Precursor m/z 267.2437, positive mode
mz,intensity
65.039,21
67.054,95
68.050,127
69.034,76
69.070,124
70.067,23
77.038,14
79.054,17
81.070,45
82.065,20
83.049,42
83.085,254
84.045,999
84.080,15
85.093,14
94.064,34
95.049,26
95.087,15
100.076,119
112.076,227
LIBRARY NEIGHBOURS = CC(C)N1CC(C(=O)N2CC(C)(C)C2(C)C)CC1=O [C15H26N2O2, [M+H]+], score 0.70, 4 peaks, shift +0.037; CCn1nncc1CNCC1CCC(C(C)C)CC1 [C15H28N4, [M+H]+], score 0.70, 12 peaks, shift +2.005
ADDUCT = [M+H]+
CANDIDATE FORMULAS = C16H30N2O (+2.3 ppm), C9H27FN8 (+8.1 ppm)
FORMULA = C16H30N2O
FRAGMENTS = 112.076 C6H10NO+, 84.045 C4H6NO+, 83.085 C6H11+, 69.070 C5H9+, 68.050 C4H6N+
SMILES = CC1(C)CC(NCCC2CCC(=O)N2)CC(C)(C)C1
NAME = 5-{2-[(3,3,5,5-tetramethylcyclohexyl)amino]ethyl}pyrrolidin-2-one
INSTRUMENT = Bruker timsTOF Pro 2
COLLISION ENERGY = 60 eV
CCS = 170.7
